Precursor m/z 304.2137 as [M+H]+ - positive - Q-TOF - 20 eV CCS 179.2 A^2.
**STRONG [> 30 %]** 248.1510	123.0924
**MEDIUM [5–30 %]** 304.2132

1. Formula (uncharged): C16H25N5O
2. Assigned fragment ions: 248.1510 C12H18N5O+; 123.0924 C7H11N2+
3. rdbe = 7
4. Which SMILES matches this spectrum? Cc1n[nH]c(C)c1CCNC(=O)c1cc(C)n(C(C)(C)C)n1
